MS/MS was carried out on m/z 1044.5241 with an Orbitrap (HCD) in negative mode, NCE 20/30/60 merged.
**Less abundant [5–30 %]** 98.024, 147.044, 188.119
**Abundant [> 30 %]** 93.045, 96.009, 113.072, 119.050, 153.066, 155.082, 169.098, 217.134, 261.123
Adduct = [M-H]-
Formula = C50H71N13O12
Fragments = 261.123 C14H17N2O3-; 217.134 C13H17N2O-; 147.044 C9H7O2-; 119.050 C8H7O-; 98.024 C4H4NO2-; 96.009 C4H2NO2-
Rdbe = 22
Smiles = CCC(C)C(NC(=O)C(Cc1ccc(O)cc1)NC(=O)C(NC(=O)C(CCCN=C(N)N)NC(=O)C(N)CC(=O)O)C(C)C)C(=O)NC(Cc1cnc[nH]1)C(=O)N1CCCC1C(=O)NC(Cc1ccccc1)C(=O)O
Name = Angiotensin ii
